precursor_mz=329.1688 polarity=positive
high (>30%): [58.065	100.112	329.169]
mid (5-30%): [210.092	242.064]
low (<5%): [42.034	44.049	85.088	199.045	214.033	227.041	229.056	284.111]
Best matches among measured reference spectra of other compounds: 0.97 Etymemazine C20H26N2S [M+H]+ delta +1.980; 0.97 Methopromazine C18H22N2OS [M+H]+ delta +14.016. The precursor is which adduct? [M+H]+. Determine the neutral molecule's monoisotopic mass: 328.1609. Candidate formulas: C19H24N2OS (+1.8 ppm), C10H25ClN6O4 (-3.2 ppm), C17H26FO3P (+3.5 ppm), C24H21F (-3.7 ppm); 19 CHNOPSFCl formulas within 5 ppm. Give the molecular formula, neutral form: C19H24N2OS. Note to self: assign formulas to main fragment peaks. 242.064 C14H12NOS+; 100.112 C6H14N+; 58.065 C3H8N+. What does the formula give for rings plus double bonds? 9. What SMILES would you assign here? COc1ccc2c(c1)N(CC(C)CN(C)C)c1ccccc1S2. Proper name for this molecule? Levomepromazine. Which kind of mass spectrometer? Orbitrap ID-X. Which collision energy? NCE 20/30/60 merged.
